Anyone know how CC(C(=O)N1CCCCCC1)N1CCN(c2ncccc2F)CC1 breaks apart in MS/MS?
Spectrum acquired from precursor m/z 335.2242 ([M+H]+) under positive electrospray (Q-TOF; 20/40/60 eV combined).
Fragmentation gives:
Minor [0-5%]: [96.0809 [C6H10N+]	113.0514 [C5H6FN2+]	123.0361 [C6H4FN2+]	137.0516 [C7H6FN2+]	145.0772	150.0597 [C8H7FN2+]]
Intermediate [5-30%]: [96.0248 [C5H3FN+]	179.0862]
Dominant [30-100%]: [139.0674 [C7H8FN2+]	165.0831 [C9H10FN2+]	208.1253 [C11H15FN3+]	335.2248 [C18H28FN4O+]]
CCS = 182.0
